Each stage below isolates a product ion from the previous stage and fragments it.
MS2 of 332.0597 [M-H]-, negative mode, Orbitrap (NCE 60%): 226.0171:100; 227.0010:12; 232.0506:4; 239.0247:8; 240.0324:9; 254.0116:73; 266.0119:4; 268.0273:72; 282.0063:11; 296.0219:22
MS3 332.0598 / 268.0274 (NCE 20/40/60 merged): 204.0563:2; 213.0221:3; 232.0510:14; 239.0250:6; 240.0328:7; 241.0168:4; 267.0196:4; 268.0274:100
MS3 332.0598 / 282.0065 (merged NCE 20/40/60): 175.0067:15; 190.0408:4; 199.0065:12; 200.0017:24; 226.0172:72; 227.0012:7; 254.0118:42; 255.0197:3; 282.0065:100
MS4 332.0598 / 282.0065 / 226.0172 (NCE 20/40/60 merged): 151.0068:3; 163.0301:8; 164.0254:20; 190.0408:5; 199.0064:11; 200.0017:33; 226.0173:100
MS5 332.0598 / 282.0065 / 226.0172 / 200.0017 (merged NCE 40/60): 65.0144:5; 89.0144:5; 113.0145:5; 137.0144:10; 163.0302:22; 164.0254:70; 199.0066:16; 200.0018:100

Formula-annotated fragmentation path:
C16H12ClFN3O2-, minus C2H5FO gives C14H7ClN3O-
C16H12ClFN3O2-, minus C2H7F gives C14H5ClN3O2-, minus C2O2 gives C12H5ClN3-, minus C2H2 gives C10H3ClN3-
{"formula": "C16H13ClFN3O2", "class": "Benzodiazines", "smiles": "COc1cc2ncnc(Nc3ccc(Cl)cc3F)c2cc1OC"}
